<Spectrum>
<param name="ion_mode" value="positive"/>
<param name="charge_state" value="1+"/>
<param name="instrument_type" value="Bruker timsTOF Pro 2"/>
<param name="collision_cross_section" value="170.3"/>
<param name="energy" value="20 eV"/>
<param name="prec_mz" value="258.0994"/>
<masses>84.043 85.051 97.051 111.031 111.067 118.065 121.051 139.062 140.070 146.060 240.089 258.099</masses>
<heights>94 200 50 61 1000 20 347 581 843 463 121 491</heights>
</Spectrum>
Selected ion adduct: [M+H]+
Which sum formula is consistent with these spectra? C12H11N5O2
Output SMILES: CC(Oc1ccc(C#N)cc1)C(=O)Nc1nnc[nH]1
